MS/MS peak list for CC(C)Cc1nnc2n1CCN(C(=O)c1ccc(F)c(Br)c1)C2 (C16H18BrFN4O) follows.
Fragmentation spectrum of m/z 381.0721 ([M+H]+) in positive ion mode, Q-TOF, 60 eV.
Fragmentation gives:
strong (>30%): 172.9402 [C6H3BrF+] 200.9351 [C7H3BrFO+]
medium (5-30%): 94.0216 [C6H3F+]
weak (<5%): 84.0811
CCS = 184.6
